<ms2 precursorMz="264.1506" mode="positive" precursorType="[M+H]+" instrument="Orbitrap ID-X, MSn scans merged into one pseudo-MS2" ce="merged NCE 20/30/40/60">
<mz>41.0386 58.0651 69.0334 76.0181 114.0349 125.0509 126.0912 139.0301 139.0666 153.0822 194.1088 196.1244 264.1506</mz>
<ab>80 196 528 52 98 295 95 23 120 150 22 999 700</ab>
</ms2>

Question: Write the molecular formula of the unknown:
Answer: C14H18FN3O
Question: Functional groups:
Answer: amide, pyridine, aryl fluoride
Question: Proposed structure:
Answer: C1(C(=O)N2CCCN(c3cccc(F)n3)CC2)CC1
